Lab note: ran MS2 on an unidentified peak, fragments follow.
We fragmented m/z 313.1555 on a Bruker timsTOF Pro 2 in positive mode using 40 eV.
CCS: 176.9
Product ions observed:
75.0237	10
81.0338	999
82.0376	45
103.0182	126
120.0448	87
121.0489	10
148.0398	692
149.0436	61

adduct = [M+H]+
formula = C18H20N2O3
smiles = O=C(c1ccc(C(N)=O)cc1)N(Cc1ccco1)C1CCCC1
